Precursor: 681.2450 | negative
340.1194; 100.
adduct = [2M-H]-
neutral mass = 341.1263
formula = C19H19NO5
fragments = 340.1194 C19H18NO5-
instrument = Bruker timsTOF Pro 2
collision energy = 20 eV
ccs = 242.9
